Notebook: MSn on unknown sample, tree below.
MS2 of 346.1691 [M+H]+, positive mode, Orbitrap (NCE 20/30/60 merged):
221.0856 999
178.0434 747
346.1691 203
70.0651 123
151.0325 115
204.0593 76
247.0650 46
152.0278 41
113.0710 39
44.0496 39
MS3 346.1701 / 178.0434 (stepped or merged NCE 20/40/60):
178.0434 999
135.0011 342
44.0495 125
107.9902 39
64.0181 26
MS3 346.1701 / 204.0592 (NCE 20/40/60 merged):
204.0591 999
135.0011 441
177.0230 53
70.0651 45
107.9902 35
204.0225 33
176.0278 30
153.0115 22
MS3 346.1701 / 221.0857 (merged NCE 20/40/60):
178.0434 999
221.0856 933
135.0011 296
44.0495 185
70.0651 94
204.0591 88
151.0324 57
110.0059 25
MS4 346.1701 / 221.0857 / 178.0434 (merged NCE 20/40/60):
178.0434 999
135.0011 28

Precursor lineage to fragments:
C17H24N5OS+, minus C9H16N2O gives C8H8N3S+
C17H24N5OS+, minus C7H14N2O gives C10H10N3S+
C17H24N5OS+, minus C7H11NO gives C10H13N4S+, minus C2H5N gives C8H8N3S+
Q: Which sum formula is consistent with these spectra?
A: C17H23N5OS
Q: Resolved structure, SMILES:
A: N1(c2ncnc3sccc23)CCN(C(=O)NC2CCCCC2)CC1
